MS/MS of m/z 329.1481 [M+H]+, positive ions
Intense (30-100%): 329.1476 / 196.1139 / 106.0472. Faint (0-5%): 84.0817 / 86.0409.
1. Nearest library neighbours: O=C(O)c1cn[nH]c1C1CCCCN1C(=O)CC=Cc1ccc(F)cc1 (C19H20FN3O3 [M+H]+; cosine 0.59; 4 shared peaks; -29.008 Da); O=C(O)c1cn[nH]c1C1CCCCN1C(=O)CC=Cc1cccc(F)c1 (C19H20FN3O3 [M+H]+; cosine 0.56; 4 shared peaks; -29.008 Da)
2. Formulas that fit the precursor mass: C16H19F3N2O2 (+2.9 ppm), C11H26ClN4O3P (-7.0 ppm), C12H26Cl2N4O2 (-7.5 ppm); 50 CHNOPSFCl formulas within 10 ppm
3. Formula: C16H19F3N2O2
4. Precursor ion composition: C16H20F3N2O2+
5. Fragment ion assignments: 106.0472 C4H6F2N+
6. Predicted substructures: amide; secondary amine; benzene ring; piperidine; pyrrolidine; aryl fluoride
7. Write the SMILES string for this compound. O=C(C1CC(F)(F)CN1)N1CCC(Oc2cccc(F)c2)CC1
8. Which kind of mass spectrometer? Bruker timsTOF Pro 2
9. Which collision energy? 20 eV
10. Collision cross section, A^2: 179.3
